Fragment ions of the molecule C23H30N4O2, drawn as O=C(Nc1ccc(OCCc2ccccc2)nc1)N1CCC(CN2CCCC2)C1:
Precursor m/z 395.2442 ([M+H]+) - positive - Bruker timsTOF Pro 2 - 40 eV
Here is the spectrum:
241.0982 3 C14H13N2O2+
181.1341 9 C10H17N2O+
155.1550 32 C9H19N2+
137.0353 6 C6H5N2O2+
105.0703 100 C8H9+
103.0546 3 C8H7+
84.0813 20 C5H10N+
79.0545 2 C6H7+
